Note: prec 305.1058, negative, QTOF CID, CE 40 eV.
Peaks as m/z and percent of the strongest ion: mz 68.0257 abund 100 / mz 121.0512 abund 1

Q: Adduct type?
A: [M-H]-
Q: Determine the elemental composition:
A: C14H15FN4O3
Q: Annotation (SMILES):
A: COC(=O)C(NC(=O)C(C)n1cncn1)c1ccccc1F
